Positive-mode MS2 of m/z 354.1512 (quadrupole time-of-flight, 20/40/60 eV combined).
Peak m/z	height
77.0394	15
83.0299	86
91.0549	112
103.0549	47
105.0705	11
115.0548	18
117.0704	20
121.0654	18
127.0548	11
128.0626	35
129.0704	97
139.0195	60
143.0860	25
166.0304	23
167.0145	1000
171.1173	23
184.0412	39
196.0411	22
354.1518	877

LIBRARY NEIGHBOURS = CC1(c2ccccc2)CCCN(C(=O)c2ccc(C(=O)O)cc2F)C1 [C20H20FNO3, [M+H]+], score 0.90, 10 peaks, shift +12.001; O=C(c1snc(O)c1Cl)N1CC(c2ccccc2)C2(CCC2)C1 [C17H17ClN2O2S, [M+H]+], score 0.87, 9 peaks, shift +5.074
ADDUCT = [M+H]+
NEUTRAL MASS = 353.1427
FORMULA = C21H20FNO3
PRECURSOR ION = C21H21FNO3+
FRAGMENTS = 184.0412 C8H7FNO3+, 167.0145 C8H4FO3+, 139.0195 C7H4FO2+, 129.0704 C10H9+
SMILES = O=C(O)c1ccc(C(=O)N2CC(c3ccccc3)C3CCCC32)c(F)c1
